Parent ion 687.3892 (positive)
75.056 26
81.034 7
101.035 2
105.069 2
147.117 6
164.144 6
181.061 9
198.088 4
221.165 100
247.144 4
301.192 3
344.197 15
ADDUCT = [2M+H]+
NEUTRAL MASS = 343.1896
FORMULA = C19H25N3O3
PRECURSOR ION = C38H51N6O6+
SMILES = Cc1ccccc1CC(C)(C)NC(=O)CNC(=O)NCc1ccco1
INSTRUMENT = Bruker timsTOF Pro 2
COLLISION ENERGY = 40 eV
CCS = 257.4
